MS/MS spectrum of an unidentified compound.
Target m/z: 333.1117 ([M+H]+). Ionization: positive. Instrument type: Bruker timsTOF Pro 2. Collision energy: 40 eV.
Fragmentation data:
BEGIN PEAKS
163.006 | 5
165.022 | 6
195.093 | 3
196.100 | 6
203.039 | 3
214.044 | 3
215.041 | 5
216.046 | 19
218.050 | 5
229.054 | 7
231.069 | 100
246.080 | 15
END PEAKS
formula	C16H17ClN4O2
groups	alcohol, aniline nitrogen, nitrile, benzene ring, piperidine, aryl chloride
smiles	Cc1noc(CC2(O)CCCN(c3cc(Cl)ccc3C#N)C2)n1
